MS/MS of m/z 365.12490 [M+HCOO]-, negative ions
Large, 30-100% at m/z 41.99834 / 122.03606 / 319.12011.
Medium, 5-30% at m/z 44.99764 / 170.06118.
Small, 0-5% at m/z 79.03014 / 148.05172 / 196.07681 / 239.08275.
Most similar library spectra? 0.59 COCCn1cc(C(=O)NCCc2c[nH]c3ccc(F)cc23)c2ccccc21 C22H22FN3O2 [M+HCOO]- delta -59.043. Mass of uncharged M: 320.1273. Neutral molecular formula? C18H16N4O2. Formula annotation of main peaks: 319.12011 C18H15N4O2-, 239.08275 C14H11N2O2-, 170.06118 C11H8NO-, 122.03606 C5H4N3O-, 41.99834 CNO-. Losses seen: CH2O2 (formic acid from the adduct) to 319.12011. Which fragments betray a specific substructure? 41.99834 = cyanate. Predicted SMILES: O=C(NCCNC(=O)c1cnccn1)c1ccc2ccccc2c1. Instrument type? Orbitrap ID-X, MSn scans merged into one pseudo-MS2. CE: NCE 15/20/40/60 merged.
